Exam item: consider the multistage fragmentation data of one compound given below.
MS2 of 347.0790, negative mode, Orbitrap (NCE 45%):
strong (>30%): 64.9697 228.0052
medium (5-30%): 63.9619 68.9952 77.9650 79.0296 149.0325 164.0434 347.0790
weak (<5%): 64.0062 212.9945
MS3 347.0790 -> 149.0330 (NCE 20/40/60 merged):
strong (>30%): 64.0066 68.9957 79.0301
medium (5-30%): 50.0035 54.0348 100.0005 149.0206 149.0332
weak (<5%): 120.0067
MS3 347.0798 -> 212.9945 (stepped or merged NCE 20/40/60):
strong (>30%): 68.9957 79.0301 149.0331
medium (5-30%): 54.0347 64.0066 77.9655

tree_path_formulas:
C13H14F3N4O2S- -(C8H10N2O2S)-> C5H4F3N2-
1. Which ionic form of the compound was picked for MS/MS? [M-H]-
2. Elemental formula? C13H15F3N4O2S
3. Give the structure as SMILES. Cn1nc(C(F)(F)F)cc1S(=O)(=O)NCCCc1ccccn1
